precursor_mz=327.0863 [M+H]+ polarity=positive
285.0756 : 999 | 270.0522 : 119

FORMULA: C18H14O6
NEUTRAL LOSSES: C2H2O (ketene) to 285.0756
RDBE: 12
CLASS: Flavonoids
SMILES: COc1c(OC(C)=O)cc(O)c2c(=O)cc(-c3ccccc3)oc12
INSTRUMENT: Orbitrap ID-X
COLLISION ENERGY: 30% (normalized)
